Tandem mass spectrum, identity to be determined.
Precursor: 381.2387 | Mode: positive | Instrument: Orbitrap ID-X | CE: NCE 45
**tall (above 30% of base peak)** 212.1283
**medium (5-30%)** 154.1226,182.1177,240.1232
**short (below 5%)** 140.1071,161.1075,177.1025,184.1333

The [M+H]+ assignment implies a neutral mass of 381.2387 - 1.0073 = 380.2314 Da.
5 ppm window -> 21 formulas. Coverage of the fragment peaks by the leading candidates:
C20H32N2O5 +0.8 ppm, 100%
C13H32N8O3S -1.0 ppm, 92%
C18H34F2N2O2S +1.4 ppm, 96%
C14H33N6O4P +3.5 ppm, 92%
Consensus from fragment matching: C20H32N2O5 (+0.8 ppm error, RDBE 6).
Candidate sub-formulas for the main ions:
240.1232 C12H18NO4+, loss of C8H15NO
212.1283 C11H18NO3+, loss of C9H15NO2
182.1177 C10H16NO2+, loss of C10H17NO3
154.1226 C9H16NO+, loss of C11H17NO4
140.1071 C8H14NO+, loss of C12H19NO4
The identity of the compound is CC1(C)CN(C(=O)COCC(=O)N2CC(C)(C)C3COCC32)C2COCC21, formula C20H32N2O5.
